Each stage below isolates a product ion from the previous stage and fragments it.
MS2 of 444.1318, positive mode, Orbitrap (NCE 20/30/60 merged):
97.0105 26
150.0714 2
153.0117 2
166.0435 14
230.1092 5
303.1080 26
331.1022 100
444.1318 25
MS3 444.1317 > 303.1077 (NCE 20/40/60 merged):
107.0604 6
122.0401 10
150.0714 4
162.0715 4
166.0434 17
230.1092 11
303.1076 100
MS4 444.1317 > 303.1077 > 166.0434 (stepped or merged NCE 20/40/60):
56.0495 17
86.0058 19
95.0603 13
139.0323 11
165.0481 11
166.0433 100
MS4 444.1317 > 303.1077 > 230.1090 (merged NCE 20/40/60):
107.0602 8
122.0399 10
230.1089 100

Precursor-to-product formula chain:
C21H23FN5OS2+ -(C6H7NOS)-> C15H16FN4S+ -(C8H8FN)-> C7H8N3S+
Q: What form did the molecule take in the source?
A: [M+H]+
Q: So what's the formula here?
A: C21H22FN5OS2
Q: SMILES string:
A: O=C(CSc1cc(N2CCN(c3ccccc3F)CC2)ncn1)NCc1cccs1
